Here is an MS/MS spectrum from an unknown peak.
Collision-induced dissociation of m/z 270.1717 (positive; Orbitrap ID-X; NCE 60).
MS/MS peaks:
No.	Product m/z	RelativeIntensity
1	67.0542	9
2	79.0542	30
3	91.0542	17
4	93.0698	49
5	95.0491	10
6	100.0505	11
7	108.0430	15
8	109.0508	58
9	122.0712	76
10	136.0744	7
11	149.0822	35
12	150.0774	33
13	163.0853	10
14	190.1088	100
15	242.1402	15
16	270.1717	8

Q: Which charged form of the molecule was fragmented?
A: [M+H]+
Q: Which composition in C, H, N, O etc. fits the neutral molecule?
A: C15H19N5
Q: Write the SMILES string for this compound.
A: Cc1nc(NCC2CC3C=CC2CC3)cc2nncn12
